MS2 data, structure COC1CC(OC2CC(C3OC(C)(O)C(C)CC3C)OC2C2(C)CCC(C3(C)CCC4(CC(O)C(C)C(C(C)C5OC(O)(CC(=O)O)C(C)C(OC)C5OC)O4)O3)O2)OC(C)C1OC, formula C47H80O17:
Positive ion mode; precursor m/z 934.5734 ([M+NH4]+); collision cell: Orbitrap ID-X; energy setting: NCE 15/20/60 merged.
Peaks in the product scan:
393.2634;100 629.4039;79 59.0488;41 109.1007;29 647.4147;29 551.3567;27 109.0644;25 181.1220;17 67.0539;16 149.0957;15 95.0487;14 123.0800;14 375.2525;14 161.0957;13 99.0801;13 105.0694;13 107.0852;12 139.0750;12 81.0694;12 433.2948;12
